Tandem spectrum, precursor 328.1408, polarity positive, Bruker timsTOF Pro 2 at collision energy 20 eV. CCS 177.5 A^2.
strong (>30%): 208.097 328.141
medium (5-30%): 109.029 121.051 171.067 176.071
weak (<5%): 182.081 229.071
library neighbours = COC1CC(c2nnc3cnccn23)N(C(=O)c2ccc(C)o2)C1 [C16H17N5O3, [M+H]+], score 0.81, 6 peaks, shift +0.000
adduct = [M+H]+
formula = C16H17N5O3
fragments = 208.097 C11H14NO3+, 176.071 C10H10NO2+, 171.067 C9H7N4+, 121.051 C5H5N4+, 109.029 C6H5O2+
smiles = c1(C2CC(OC)CN2C(=O)c2occc2C)nnc2cnccn12
